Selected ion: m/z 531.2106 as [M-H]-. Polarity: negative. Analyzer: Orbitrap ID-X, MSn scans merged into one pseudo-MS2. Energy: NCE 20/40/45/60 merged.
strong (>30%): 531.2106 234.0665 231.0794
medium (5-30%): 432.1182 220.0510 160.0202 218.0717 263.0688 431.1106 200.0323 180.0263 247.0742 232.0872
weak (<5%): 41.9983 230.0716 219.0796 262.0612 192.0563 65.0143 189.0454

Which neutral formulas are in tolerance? C18H29F5N8O5 (-0.4 ppm), C18H32N10O7S (+0.5 ppm), C17H34ClFN8O8 (+1.2 ppm), C29H27F3N6O (-3.7 ppm); 206 CHNOPSFCl formulas within 5 ppm. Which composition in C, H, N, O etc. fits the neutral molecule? C29H27F3N6O. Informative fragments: 41.9983 = cyanate. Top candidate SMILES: Cc1ccc(C(=O)Nc2ccc(CN3CCN(C)CC3)c(C(F)(F)F)c2)cc1C#Cc1cnc2[nH]ncc2c1.
